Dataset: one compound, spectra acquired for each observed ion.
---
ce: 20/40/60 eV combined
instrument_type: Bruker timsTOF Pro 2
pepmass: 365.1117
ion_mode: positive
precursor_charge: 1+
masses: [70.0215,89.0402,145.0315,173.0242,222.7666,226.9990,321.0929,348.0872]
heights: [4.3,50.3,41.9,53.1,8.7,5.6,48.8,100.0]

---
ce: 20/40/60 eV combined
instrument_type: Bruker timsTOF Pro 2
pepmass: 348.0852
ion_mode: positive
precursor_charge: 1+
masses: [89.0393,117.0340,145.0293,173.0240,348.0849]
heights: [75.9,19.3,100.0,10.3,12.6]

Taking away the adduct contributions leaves 347.0779 from 365.1117 as [M+NH4]+; 347.0779 from 348.0852 as [M+H]+.
Formula	C18H12F3NO3
Fragments	from the [M+H]+ precursor, 173.0240 C10H5O3+, 117.0340 C8H5O+
Smiles	O=C(c1cc2ccccc2c(=O)o1)N(CC(F)(F)F)c1ccccc1
Name	1-oxo-N-phenyl-N-(2,2,2-trifluoroethyl)-1H-isochromene-3-carboxamide
